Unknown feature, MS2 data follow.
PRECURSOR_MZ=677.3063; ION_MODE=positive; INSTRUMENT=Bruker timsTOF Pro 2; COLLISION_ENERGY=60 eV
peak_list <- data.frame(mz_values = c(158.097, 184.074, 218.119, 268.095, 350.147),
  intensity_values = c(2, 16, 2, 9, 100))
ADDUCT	[2M+Na]+
NEUTRAL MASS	327.1583
PRECURSOR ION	C36H42N6NaO6+
FRAGMENTS	350.147 C18H21N3NaO3+; 184.074 C10H11NNaO+
FORMULA	C18H21N3O3
RDBE	10
GROUPS	amide, benzene ring, morpholine
SMILES	Cc1ccccc1C(=O)N1CCOC(C)C1c1nc(C2CC2)no1
